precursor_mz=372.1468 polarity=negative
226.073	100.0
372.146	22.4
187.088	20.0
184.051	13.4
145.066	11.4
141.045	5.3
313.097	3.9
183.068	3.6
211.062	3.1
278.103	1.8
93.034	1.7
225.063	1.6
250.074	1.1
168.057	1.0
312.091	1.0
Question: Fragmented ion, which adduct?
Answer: [M-H]-
Question: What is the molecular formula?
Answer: C21H19N5O2
Question: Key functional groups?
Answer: benzene ring, pyrazole, pyrimidine
Question: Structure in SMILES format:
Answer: O=c1[nH]c(NC2CCCOc3ccccc32)nc2c1cnn2-c1ccccc1
Question: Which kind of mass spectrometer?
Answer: Bruker timsTOF Pro 2
Question: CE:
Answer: 40 eV
Question: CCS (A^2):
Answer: 200.1
